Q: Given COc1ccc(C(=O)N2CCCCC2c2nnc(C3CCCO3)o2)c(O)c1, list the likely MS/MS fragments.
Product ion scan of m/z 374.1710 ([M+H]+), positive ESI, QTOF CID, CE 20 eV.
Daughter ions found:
dominant: m/z 84.081 [C5H10N+],151.040 [C8H7O3+],224.140 [C11H18N3O2+]
intermediate: m/z 234.114 [C13H16NO3+],374.173 [C19H24N3O5+]
CCS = 191.4
